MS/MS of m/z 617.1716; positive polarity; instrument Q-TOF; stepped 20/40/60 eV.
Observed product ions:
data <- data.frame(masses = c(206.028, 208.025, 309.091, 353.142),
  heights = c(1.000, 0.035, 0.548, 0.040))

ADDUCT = [2M+H]+
FORMULA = C14H16N2O4S
SMILES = CC(C(=O)O)N(C)C(=O)c1ccc2c(c1)NC(=O)CCS2
